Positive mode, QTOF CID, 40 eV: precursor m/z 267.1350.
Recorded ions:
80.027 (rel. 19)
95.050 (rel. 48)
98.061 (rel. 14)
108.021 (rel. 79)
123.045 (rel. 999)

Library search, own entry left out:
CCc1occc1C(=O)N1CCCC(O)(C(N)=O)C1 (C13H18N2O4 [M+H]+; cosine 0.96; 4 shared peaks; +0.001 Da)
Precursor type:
[M+H]+
Possible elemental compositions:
C10H19FN2O5 (-0.3 ppm), C13H18N2O4 (+4.0 ppm), C14H19FN2S (+9.1 ppm); 17 CHNOPSFCl formulas within 10 ppm
Which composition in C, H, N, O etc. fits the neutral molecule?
C13H18N2O4
Fragment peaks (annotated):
123.045 C7H7O2+, 108.021 C6H4O2+, 95.050 C6H7O+
Substructures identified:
amide; alcohol; piperidine; furan
Suggested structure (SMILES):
c1cc(C(=O)N2CCC(O)(C(N)=O)CC2)c(CC)o1
